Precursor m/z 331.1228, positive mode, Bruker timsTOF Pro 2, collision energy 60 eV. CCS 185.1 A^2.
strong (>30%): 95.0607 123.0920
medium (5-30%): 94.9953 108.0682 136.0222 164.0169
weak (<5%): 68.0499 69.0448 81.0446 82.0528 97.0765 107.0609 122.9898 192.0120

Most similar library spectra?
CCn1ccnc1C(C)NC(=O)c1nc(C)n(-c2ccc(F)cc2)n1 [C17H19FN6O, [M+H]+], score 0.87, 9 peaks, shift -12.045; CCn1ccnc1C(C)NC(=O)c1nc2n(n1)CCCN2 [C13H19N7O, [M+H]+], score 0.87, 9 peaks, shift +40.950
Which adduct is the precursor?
[M+H]+
Possible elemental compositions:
C16H18N4O2S (+1.4 ppm), C10H24Cl2N6S (-1.5 ppm), C13H22N4O2S2 (-8.8 ppm); 66 CHNOPSFCl formulas within 10 ppm
Based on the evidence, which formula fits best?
C16H18N4O2S
Can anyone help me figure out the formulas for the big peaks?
164.0169 C8H6NOS+; 136.0222 C7H6NS+; 123.0920 C7H11N2+; 108.0682 C6H8N2+; 95.0607 C5H7N2+; 69.0448 C3H5N2+
Title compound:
N-[1-(1-ethyl-1H-imidazol-2-yl)ethyl]-5-(2-methyl-1,3-thiazol-4-yl)furan-3-carboxamide
Output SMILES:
CCn1ccnc1C(C)NC(=O)c1coc(-c2csc(C)n2)c1
